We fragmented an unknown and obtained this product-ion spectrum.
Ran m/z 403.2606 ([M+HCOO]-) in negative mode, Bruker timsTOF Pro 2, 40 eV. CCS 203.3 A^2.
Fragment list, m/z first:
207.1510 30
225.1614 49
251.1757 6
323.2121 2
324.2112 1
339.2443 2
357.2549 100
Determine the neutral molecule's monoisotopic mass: 358.2620
Which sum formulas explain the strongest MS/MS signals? 357.2549 C22H33N2O2-, 251.1757 C14H23N2O2-, 225.1614 C12H21N2O2-, 207.1510 C12H19N2O-
Neutral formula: C22H34N2O2
Functional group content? amide; benzene ring
So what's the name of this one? N-[1-(2,6-dimethylphenyl)ethyl]-4-(2,2-dimethylpropanamido)cyclohexane-1-carboxamide
Structure, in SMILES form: Cc1cccc(C)c1C(C)NC(=O)C1CCC(NC(=O)C(C)(C)C)CC1
